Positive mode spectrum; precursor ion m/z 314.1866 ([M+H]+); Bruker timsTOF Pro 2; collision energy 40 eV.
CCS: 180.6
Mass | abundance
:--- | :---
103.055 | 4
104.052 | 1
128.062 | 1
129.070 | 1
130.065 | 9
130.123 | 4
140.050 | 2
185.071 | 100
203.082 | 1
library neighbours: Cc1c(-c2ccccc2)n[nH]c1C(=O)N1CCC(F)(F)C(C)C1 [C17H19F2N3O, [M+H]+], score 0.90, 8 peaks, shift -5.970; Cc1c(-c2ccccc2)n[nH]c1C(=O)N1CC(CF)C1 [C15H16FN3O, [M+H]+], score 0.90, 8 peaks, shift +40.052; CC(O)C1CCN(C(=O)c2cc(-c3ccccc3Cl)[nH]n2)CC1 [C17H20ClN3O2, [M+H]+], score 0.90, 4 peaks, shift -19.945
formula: C18H23N3O2
precursor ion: C18H24N3O2+
fragments: 185.071 C11H9N2O+; 130.123 C7H16NO+
smiles: Cc1c(-c2ccccc2)n[nH]c1C(=O)N1CCC(CCCO)C1
name: 3-[1-(4-methyl-3-phenyl-1H-pyrazole-5-carbonyl)pyrrolidin-3-yl]propan-1-ol
